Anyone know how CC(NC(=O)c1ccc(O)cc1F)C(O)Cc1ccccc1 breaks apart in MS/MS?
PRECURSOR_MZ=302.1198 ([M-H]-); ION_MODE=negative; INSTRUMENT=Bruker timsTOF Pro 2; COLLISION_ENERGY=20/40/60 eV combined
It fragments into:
91.020 8
110.018 7 C6H3FO-
111.026 68 C6H4FO-
136.021 9 C7H3FNO-
137.041 13
154.031 5 C7H5FNO2-
164.052 4 C9H7FNO-
302.121 100 C17H17FNO3-
Collision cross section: 176.4
